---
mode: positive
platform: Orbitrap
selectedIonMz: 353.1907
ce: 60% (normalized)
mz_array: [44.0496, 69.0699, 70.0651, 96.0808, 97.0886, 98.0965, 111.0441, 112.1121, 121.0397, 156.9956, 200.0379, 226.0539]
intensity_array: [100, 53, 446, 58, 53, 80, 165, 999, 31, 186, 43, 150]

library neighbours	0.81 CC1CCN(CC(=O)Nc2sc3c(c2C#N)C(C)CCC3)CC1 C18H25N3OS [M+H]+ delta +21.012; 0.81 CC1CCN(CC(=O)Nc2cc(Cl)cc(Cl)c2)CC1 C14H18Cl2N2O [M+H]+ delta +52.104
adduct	[M+H]+
candidate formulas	C15H29FN2O4S (+0.6 ppm), C11H28N8OS2 (+1.9 ppm), C18H28N2O3S (+3.9 ppm); 25 CHNOPSFCl formulas within 5 ppm
formula	C18H28N2O3S
fragments	226.0539 C10H12NO3S+, 156.9956 C6H5O3S+, 112.1121 C7H14N+, 98.0965 C6H12N+, 97.0886 C6H11N+, 96.0808 C6H10N+, 70.0651 C4H8N+, 44.0496 C2H6N+
class	Benzenoids > Benzene and substituted derivatives > Benzenesulfonamides
smiles	CC1CCN(CCC2CCCN2S(=O)(=O)c2cccc(O)c2)CC1
